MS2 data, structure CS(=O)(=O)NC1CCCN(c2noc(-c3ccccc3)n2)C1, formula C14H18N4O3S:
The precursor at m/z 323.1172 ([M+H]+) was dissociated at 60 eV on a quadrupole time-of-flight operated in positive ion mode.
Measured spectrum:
strong (>30%): 105.0339 77.0386 [C6H5+] 172.0514 [C9H6N3O+]
medium (5-30%): 104.0499 145.0405 [C8H5N2O+] 174.0668 [C9H8N3O+] 200.0824 [C11H10N3O+] 157.0765
weak (<5%): 131.0611 156.0688 90.0336 80.0497 [C5H6N+] 82.0651 [C5H8N+] 67.0417 [C4H5N+] 130.0655 117.0446 [C7H5N2+]
Ion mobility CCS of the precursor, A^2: 170.5
